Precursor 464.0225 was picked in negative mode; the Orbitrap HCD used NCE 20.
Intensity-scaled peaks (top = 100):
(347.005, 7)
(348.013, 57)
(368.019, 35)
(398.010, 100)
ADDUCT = [M+HCOO]-
FORMULA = C17H10F5NO4S
NAME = (Rac)-PT2399
SMILES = N#Cc1cc(F)cc(Oc2ccc(S(=O)(=O)C(F)F)c3c2CC(F)(F)C3O)c1
